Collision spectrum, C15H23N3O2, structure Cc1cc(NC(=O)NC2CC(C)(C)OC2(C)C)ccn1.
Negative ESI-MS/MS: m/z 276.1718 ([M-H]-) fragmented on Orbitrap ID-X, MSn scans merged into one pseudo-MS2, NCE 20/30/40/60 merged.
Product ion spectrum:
40.0191 35
65.0145 82
67.0301 138
107.0614 999
276.1718 22
